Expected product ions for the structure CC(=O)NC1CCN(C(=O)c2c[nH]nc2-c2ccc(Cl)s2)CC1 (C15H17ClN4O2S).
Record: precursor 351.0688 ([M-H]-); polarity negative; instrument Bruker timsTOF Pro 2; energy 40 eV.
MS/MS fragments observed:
105.975=4  116.980=2  118.996=4  147.002=3[C7H3N2S-]  172.982=44[C8HN2OS-]  174.997=7[C8H3N2OS-]  176.005=2  221.059=3  222.067=4  239.092=4  315.092=100[C15H15N4O2S-]  351.069=5[C15H16ClN4O2S-]
